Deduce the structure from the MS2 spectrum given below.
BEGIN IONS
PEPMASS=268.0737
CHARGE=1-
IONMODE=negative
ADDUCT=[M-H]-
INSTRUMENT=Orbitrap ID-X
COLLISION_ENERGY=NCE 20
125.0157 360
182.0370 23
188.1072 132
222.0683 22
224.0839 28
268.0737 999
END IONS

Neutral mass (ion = [M-H]-): 268.0737 + 1.0073 = 269.0810 Da.
Accurate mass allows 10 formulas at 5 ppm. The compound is C13H16ClNO3 (-3.3 ppm, 6 rings plus double bonds).
Sub-formulas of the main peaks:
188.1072 C12H14NO-, loss of CHClO2
125.0157 C7H6Cl-, loss of C6H9NO3
Answer: 2-[1-(2-chloro-4-methylphenyl)-N-methylformamido]butanoic acid; C13H16ClNO3; CCC(C(=O)O)N(C)C(=O)c1ccc(C)cc1Cl
